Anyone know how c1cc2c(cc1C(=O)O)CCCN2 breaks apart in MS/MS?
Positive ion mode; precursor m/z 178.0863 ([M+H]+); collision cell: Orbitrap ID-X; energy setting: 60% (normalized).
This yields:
150.055 : 100, 104.049 : 18, 122.060 : 18, 94.065 : 18, 106.065 : 18, 95.049 : 14, 79.054 : 9, 77.038 : 7, 132.081 : 6, 86.003 : 6, 118.065 : 4, 67.054 : 4, 93.057 : 4, 117.057 : 3, 119.073 : 3, 132.044 : 2, 96.044 : 2
